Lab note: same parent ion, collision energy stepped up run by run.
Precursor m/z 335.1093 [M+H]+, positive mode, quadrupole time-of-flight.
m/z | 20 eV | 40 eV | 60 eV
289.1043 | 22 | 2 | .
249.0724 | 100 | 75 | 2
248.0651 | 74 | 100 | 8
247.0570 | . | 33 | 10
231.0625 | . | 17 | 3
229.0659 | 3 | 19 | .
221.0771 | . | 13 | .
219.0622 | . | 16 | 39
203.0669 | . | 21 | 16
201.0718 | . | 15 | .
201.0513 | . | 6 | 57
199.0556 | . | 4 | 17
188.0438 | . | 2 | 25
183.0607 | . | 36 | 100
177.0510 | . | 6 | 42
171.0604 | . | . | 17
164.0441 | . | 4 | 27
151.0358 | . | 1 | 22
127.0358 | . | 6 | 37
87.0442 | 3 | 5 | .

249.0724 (C14H11F2O2+) is most intense at low collision energy but is overtaken by 183.0607 (C13H8F+) at high collision energy.
{"formula": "C18H16F2O4", "smiles": "CC(C)(Oc1cc2c(cc1-c1ccc(F)c(F)c1)CCO2)C(=O)O"}
